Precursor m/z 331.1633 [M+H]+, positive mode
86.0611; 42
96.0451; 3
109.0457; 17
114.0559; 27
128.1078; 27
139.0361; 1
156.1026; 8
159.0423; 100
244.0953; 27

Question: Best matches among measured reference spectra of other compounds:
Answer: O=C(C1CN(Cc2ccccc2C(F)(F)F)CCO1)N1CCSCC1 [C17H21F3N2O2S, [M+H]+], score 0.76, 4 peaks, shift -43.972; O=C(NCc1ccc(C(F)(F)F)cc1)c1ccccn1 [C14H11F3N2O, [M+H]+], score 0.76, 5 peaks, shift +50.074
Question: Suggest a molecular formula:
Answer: C16H21F3N2O2
Question: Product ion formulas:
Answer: 244.0953 C12H13F3NO+; 159.0423 C8H6F3+; 156.1026 C8H14NO2+; 128.1078 C7H14NO+; 114.0559 C5H8NO2+; 86.0611 C4H8NO+
Question: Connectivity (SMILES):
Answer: CC(C)NC(=O)CCCC(=O)NC(c1ccccc1)C(F)(F)F
Question: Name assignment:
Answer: N-(propan-2-yl)-N'-(2,2,2-trifluoro-1-phenylethyl)pentanediamide
Question: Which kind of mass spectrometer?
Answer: Bruker timsTOF Pro 2
Question: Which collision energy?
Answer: 40 eV
Question: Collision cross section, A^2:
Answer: 180.5
